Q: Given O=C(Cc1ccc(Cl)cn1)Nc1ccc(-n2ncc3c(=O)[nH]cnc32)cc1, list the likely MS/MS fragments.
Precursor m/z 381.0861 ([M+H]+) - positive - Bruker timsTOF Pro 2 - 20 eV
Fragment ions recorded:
[126.0113, 26],[154.0063, 47],[228.0884, 100],[363.0761, 15],[381.0870, 64]
Ion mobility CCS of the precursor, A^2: 198.5
